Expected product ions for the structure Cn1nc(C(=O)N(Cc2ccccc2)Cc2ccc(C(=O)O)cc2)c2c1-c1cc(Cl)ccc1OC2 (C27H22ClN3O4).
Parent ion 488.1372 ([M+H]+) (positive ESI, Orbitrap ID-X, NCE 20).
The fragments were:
(91.0541,0.20) [C7H7+]
(135.0440,0.04) [C8H7O2+]
(146.0598,0.04) [C9H8NO+]
(164.0703,0.05) [C9H10NO2+]
(222.0915,0.10) [C15H12NO+]
(249.0424,0.67) [C12H10ClN2O2+]
(311.0946,0.14)
(325.0736,1.00)
(369.0626,0.05)
(488.1357,0.43) [C27H23ClN3O4+]
